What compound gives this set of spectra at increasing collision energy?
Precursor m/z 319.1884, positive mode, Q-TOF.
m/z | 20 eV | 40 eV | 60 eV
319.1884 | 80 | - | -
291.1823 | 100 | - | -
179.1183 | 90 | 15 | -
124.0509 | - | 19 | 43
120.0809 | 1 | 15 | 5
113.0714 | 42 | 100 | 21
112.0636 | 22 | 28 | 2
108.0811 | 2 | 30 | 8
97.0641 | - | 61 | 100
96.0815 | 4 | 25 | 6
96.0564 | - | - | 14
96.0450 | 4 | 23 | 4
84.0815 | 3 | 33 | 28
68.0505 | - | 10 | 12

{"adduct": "[M+H]+", "fragments": "179.1183 C10H15N2O+; 124.0509 C5H6N3O+; 113.0714 C5H9N2O+; 108.0811 C7H10N+; 97.0641 C6H9O+; 96.0815 C6H10N+; 96.0564 C4H6N3+; 96.0450 C5H6NO+", "formula": "C15H22N6O2", "name": "N-[(1S,2R)-2-[(1-ethyl-1H-pyrazol-4-yl)oxy]cyclopentyl]-2-(1-methyl-1H-1,2,3-triazol-5-yl)acetamide", "smiles": "CCn1cc(OC2CCCC2NC(=O)Cc2cnnn2C)cn1"}
